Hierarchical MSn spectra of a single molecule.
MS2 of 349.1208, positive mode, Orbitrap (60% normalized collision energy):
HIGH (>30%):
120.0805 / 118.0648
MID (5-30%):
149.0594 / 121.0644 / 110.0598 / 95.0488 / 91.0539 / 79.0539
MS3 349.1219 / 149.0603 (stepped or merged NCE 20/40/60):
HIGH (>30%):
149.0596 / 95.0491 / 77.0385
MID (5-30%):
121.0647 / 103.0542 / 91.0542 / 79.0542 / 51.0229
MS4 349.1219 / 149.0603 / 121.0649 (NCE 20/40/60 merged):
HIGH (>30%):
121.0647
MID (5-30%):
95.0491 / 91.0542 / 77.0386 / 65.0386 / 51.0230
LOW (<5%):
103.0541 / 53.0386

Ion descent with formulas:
C17H21N2O4S+, minus C8H12N2O2S gives C9H9O2+, minus CO gives C8H9O+
Precursor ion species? [M+H]+. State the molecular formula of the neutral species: C17H20N2O4S. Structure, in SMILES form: CCc1cccnc1CNS(=O)(=O)c1cc(C(=O)O)cc(C)c1C. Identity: 3-{[(3-ethylpyridin-2-yl)methyl]sulfamoyl}-4,5-dimethylbenzoic acid.
